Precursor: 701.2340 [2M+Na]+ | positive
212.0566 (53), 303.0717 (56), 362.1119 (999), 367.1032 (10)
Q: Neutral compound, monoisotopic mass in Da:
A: 339.1219
Q: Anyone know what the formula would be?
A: C18H17N3O4
Q: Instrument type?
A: Bruker timsTOF Pro 2
Q: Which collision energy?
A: 60 eV
Q: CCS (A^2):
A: 249.2
